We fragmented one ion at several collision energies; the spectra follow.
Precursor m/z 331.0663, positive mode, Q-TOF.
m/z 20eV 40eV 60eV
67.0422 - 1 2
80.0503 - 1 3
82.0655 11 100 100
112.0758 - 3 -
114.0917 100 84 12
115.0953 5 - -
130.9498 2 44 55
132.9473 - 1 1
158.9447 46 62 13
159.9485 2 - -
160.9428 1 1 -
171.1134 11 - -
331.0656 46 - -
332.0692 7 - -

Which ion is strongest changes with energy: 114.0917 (C6H12NO+) at the low end, 82.0655 (C5H8N+) at the high end.
What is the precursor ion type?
[M+H]+
Product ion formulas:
171.1134 C8H15N2O2+; 158.9447 C5H4BrO+; 130.9498 C4H4Br+; 114.0917 C6H12NO+; 82.0655 C5H8N+
Top-ranked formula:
C13H19BrN2O3
Report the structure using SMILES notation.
C(c1ccc(Br)o1)N(C)C(=O)C1CC(OC)CN1C
